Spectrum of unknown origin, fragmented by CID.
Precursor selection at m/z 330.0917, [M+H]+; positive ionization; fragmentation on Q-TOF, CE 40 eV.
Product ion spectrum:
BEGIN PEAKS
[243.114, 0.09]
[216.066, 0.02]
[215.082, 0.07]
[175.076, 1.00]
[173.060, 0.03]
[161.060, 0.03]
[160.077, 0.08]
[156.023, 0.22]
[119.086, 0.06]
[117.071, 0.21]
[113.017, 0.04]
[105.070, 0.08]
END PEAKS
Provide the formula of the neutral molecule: C16H15N3O3S. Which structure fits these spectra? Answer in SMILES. n1nc(CC)sc1NC(=O)c1cc(=O)c2c(C)cc(C)cc2o1.
